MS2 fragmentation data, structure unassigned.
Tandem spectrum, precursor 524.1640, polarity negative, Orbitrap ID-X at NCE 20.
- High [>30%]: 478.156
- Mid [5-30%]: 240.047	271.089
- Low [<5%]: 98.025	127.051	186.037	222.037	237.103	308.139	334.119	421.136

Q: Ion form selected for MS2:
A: [M+HCOO]-
Q: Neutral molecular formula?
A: C26H23F2N3O4
Q: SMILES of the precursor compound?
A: CC(NC(=O)C(O)c1cc(F)cc(F)c1)C(=O)NC1C(=O)N(C)c2ccccc2-c2ccccc21
